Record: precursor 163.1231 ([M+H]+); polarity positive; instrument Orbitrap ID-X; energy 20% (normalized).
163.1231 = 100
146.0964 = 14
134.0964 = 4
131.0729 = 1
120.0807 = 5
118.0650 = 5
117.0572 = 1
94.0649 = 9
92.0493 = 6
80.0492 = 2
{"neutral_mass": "162.1157", "formula": "C10H14N2", "precursor_ion": "C10H15N2+", "fragments": "146.0964 C10H12N+; 120.0807 C8H10N+; 118.0650 C8H8N+; 94.0649 C6H8N+; 92.0493 C6H6N+", "neutral_losses": "H3N (ammonia) to 146.0964", "smiles": "c1cncc(C2CCCCN2)c1", "name": "3-(piperidin-2-yl)pyridine", "main_family": "Solanaceae"}
